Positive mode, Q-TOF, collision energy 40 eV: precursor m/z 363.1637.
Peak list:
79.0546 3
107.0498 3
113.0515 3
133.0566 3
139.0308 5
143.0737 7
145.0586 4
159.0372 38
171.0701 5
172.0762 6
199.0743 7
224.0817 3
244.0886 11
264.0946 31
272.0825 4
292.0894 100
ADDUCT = [M+H]+
FRAGMENTS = 292.0894 C14H12F2N3O2+, 264.0946 C13H12F2N3O+, 244.0886 C13H11FN3O+, 172.0762 C11H10NO+, 159.0372 C6H5F2N2O+
FORMULA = C18H20F2N4O2
GROUPS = amide, benzene ring, pyrazole
SMILES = Cc1ccc(C(=O)NCC2CC2)cc1NC(=O)c1ccnn1CC(F)F
